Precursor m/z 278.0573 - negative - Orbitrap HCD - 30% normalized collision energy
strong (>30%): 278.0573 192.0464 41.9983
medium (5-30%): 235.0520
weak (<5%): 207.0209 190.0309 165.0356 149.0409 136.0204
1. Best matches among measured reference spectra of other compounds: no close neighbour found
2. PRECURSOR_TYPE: [M-H]-
3. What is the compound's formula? C12H10FN3O4
4. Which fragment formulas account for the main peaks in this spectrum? 235.0520 C11H8FN2O3-; 207.0209 C9H4FN2O3-; 192.0464 C10H7FNO2-; 41.9983 CNO-
5. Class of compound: Imidazolidines
6. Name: Fidarestat
7. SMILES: NC(=O)C1CC2(NC(=O)NC2=O)c2cc(F)ccc2O1
